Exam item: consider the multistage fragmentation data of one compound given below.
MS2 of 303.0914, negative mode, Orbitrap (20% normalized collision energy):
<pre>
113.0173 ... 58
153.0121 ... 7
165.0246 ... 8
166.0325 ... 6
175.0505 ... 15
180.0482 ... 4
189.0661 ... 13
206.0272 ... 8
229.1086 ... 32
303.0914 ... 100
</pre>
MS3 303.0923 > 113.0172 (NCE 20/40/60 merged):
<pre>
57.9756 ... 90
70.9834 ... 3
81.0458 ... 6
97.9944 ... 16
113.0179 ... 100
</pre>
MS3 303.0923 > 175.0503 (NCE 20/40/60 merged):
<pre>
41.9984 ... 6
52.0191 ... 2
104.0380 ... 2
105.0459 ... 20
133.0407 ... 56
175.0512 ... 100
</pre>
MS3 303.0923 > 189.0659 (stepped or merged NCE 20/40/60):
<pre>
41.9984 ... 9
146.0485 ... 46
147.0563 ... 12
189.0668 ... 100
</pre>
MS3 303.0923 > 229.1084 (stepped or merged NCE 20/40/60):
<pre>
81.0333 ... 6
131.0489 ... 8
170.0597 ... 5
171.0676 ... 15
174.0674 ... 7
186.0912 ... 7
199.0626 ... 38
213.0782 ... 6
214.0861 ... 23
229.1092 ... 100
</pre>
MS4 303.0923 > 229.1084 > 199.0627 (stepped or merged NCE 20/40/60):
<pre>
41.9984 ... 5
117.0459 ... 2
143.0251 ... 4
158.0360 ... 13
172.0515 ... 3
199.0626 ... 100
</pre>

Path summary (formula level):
C14H15N4O2S- -(C10H10N2O2)-> C4H5N2S-
C14H15N4O2S- -(C5H8N2S)-> C9H7N2O2-
C14H15N4O2S- -(C4H6N2S)-> C10H9N2O2-
1. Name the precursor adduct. [M-H]-
2. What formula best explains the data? C14H16N4O2S
3. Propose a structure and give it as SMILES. CC(=O)Nc1ccc(NC(=O)CSc2nccn2C)cc1
